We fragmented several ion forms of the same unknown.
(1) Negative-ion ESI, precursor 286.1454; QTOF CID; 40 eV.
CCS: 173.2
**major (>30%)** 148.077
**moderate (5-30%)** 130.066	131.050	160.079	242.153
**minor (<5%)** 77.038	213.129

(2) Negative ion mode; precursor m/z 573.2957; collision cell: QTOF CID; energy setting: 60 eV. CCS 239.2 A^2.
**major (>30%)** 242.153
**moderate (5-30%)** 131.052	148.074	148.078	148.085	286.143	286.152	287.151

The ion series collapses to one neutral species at 287.1527 from 286.1454 as [M-H]-; 287.1515 from 573.2957 as [2M-H]-.
Q: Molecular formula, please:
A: C17H21NO3
Q: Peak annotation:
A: from the [M-H]- precursor, 242.153 C16H20NO-; 148.077 C9H10NO-; 131.050 C9H7O-; 130.066 C9H8N-
Q: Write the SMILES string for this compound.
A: O=C(CCc1ccc(C(=O)O)cc1)NCC1CC=CCC1
